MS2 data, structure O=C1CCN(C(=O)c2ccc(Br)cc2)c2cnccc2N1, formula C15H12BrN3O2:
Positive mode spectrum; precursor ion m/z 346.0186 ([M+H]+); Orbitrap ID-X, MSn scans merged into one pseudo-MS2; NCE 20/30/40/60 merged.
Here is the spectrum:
high (30-100%): [146.0711 182.9439 195.0790 273.9976 346.0183]
mid (5-30%): [66.0338 93.0446 111.0550 119.0602 172.9595 194.0712 292.0082]
low (0-5%): [76.0307 120.0555 140.0494 328.0079]
